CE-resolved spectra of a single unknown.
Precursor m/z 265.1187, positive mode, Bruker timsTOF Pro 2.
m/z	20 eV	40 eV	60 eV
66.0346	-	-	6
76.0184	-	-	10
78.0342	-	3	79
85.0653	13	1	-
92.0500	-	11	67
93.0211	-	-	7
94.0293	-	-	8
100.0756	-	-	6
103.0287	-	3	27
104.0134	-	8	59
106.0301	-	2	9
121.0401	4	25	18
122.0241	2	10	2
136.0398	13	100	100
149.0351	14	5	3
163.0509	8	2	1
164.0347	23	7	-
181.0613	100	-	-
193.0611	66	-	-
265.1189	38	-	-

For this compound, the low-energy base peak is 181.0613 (C8H9N2O3+) and the high-energy base peak is 136.0398 (C7H6NO2+).
- Name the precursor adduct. [M+H]+
- Main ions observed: 193.0611 C9H9N2O3+; 181.0613 C8H9N2O3+; 164.0347 C8H6NO3+; 149.0351 C7H5N2O2+; 136.0398 C7H6NO2+; 121.0401 C6H5N2O+; 104.0134 C6H2NO+; 103.0287 C6H3N2+
- What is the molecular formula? C13H16N2O4
- Elucidated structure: COC(=O)c1cccc(C(=O)NC2CCOCC2)n1
